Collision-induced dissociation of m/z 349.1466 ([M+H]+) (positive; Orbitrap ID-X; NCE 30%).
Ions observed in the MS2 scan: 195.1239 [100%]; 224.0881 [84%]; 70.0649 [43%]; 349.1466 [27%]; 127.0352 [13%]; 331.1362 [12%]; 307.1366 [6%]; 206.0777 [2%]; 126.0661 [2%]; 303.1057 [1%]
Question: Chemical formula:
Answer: C17H18F2N4O2
Question: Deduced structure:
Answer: C1CN(C(=O)Cc2ccc(F)cc2F)CC1n1cc(NC(C)=O)cn1
